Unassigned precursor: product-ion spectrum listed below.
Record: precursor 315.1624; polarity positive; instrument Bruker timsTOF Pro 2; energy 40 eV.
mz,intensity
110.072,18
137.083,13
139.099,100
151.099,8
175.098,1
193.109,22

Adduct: [M+H]+
Formula: C17H19FN4O
Smiles: c1cc(F)ccc1C1CCC1C(=O)N1CCC(c2nnc[nH]2)C1
